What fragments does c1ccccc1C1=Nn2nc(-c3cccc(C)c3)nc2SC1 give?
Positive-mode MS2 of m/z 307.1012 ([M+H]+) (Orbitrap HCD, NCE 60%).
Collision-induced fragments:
43.0289, 4%
57.9869, 5% (C2H2S+)
58.9947, 11%
59.9899, 11%
87.0007, 18%
91.0539, 4% (C7H7+)
117.0569, 30% (C8H7N+)
118.0647, 100% (C8H8N+)
145.0756, 7%
160.0865, 6% (C9H10N3+)
175.0322, 7% (C9H7N2S+)
204.0588, 24% (C10H10N3S+)
